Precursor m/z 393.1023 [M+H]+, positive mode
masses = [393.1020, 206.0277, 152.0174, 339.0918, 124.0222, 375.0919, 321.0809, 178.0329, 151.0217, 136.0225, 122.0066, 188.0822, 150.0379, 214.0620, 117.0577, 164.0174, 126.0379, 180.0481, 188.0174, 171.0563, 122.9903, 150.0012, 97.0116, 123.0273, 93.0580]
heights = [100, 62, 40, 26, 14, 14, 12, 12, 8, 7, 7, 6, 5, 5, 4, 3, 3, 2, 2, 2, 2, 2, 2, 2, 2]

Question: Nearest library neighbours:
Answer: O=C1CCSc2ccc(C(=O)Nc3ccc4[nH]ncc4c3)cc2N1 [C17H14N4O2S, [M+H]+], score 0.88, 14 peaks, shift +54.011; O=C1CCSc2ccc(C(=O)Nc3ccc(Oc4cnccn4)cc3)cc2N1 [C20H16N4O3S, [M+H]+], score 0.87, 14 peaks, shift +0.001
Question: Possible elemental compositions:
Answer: C20H16N4O3S (+1.8 ppm), C11H19F3N4O6S (-6.9 ppm), C16H17F4N2O3P (+9.5 ppm), C14H21FN4O4S2 (-9.7 ppm); 184 CHNOPSFCl formulas within 10 ppm
Question: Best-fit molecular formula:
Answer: C20H16N4O3S
Question: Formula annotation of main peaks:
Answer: 375.0919 C20H15N4O2S+, 339.0918 C17H15N4O2S+, 321.0809 C17H13N4OS+, 206.0277 C10H8NO2S+, 178.0329 C9H8NOS+, 152.0174 C7H6NOS+, 151.0217 C8H7OS+, 124.0222 C6H6NS+
Question: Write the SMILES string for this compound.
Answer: O=C1CCSc2ccc(C(=O)Nc3cccc(Oc4cnccn4)c3)cc2N1
Question: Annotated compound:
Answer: 4-oxo-N-[3-(pyrazin-2-yloxy)phenyl]-2,3,4,5-tetrahydro-1,5-benzothiazepine-7-carboxamide
Question: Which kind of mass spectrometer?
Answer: Bruker timsTOF Pro 2
Question: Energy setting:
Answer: 20/40/60 eV combined
Question: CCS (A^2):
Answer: 197.9
